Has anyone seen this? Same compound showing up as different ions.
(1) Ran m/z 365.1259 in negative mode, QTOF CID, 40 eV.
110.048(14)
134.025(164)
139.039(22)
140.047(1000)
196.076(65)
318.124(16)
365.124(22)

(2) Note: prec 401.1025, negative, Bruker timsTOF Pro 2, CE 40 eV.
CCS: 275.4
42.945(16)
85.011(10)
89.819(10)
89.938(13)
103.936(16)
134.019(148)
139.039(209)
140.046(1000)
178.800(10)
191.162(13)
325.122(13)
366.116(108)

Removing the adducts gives 366.1332 from 365.1259 as [M-H]-, 366.1331 from 401.1025 as [M+Cl]-.
{"formula": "C19H18N4O4", "fragments": "from the [M-H]- precursor, 196.076 C13H10NO-, 140.047 C5H6N3O2-, 134.025 C7H4NO2-", "smiles": "Cc1nn(Cc2ccc(C(=O)Nc3ccccc3O)cc2)c(C)c1[N+](=O)[O-]"}
